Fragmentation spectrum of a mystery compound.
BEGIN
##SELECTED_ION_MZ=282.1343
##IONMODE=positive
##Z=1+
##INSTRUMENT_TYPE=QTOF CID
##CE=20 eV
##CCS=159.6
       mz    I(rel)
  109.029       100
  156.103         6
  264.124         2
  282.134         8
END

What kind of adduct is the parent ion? [M+H]+. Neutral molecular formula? C14H19NO5. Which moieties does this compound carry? carboxylic acid, amide, furan. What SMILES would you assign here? Cc1occc1C(=O)NCC1(CC(=O)O)CCOCC1.
